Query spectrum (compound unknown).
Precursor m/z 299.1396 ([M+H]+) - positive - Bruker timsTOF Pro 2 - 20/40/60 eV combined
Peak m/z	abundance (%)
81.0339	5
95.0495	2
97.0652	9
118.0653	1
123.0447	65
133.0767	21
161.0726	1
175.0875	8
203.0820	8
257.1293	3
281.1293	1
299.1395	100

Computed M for [M+H]+: 299.1396 - 1.0073 = 298.1323
Got 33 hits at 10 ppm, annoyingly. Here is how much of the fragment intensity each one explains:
C17H18N2O3 +1.9 ppm, 99%
C11H19N6O2P +5.4 ppm, 99%
C10H15FN8O2 +7.1 ppm, 99%
Parsimony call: C17H18N2O3 (+1.9 ppm, RDBE 10) beats C11H19N6O2P, which covers the fragments equally but needs more heteroatom kinds.
How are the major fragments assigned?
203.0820 C11H11N2O2+, loss of C6H8O
175.0875 C10H11N2O+, loss of C7H8O2
133.0767 C8H9N2+, loss of C9H10O3
123.0447 C7H7O2+, loss of C10H12N2O
97.0652 C6H9O+, loss of C11H10N2O2
The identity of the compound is c12cc(NC(=O)c3cc(C)oc3C)ccc1N(C(C)=O)CC2, formula C17H18N2O3.
